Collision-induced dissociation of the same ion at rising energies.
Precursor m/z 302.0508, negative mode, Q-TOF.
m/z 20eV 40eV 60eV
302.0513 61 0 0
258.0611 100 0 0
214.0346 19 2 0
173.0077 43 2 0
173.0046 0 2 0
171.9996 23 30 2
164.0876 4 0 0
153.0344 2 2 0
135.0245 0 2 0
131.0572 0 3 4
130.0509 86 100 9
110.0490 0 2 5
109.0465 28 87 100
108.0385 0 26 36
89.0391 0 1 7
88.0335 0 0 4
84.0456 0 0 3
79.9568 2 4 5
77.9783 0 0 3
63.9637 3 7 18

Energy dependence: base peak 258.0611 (C11H13FNO3S-) at low CE -> 109.0465 (C7H6F-) at high CE.
{"adduct": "[M-H]-", "formula": "C12H14FNO5S", "smiles": "O=C(O)C1COCCN1S(=O)(=O)Cc1cccc(F)c1"}
